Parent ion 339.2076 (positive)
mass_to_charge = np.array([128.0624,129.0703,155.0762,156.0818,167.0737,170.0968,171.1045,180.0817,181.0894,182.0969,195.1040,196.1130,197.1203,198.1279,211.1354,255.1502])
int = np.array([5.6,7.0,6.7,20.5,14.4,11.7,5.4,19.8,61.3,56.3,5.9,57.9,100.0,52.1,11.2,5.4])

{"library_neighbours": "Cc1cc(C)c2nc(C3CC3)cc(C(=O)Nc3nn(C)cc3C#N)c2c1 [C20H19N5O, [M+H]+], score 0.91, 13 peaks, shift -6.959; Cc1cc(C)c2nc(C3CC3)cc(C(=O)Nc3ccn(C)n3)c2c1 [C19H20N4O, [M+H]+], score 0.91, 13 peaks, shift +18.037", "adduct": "[M+H]+", "formula": "C21H26N2O2", "precursor_ion": "C21H27N2O2+", "smiles": "Cc1cc(C)c2nc(C3CC3)cc(C(=O)N(C)CC3CCCO3)c2c1", "instrument": "Bruker timsTOF Pro 2", "collision_energy": "60 eV", "ccs": "186.3"}
